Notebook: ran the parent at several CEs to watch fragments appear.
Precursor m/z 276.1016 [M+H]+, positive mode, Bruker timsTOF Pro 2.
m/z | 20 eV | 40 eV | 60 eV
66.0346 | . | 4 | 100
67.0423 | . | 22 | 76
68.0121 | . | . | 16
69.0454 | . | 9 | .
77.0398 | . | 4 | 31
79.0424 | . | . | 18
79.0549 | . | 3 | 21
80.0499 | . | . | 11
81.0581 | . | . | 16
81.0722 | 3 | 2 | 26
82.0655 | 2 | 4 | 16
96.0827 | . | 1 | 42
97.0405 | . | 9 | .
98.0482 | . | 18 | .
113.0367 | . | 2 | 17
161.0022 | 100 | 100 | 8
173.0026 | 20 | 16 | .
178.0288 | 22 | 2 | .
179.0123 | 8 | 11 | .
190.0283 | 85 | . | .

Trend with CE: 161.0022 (C4H5N2O3S+) dominant early, 66.0346 (C4H4N+) dominant late.
Assigned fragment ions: 190.0283 C5H8N3O3S+; 178.0288 C4H8N3O3S+; 173.0026 C5H5N2O3S+; 161.0022 C4H5N2O3S+; 98.0482 C4H6N2O+; 96.0827 C6H10N+; 82.0655 C5H8N+; 81.0581 C5H7N+
Identify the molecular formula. C10H17N3O4S
Give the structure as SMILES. C(NS(=O)(=O)c1c(N)noc1C)C1(CC)COC1
